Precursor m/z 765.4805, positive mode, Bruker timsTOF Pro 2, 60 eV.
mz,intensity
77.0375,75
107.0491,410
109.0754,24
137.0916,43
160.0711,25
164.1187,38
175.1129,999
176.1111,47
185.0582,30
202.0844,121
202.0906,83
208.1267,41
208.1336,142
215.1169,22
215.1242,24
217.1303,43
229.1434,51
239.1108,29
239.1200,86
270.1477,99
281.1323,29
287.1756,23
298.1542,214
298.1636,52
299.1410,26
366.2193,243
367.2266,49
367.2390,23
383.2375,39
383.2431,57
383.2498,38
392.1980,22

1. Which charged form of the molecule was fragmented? [2M+H]+
2. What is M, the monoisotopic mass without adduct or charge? 382.2369
3. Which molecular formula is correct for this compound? C22H30N4O2
4. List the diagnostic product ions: 77.0375 = phenyl
5. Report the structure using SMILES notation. CCn1cc(C2NC(=O)CCC2NCc2cccc(OC3CCCC3)c2)cn1
